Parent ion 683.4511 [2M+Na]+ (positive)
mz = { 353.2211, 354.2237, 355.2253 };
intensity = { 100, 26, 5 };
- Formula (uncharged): C20H30N2O2
- Interpreted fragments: 353.2211 C20H30N2NaO2+
- Which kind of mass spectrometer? Bruker timsTOF Pro 2
- Which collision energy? stepped 20/40/60 eV
- CCS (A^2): 267.9
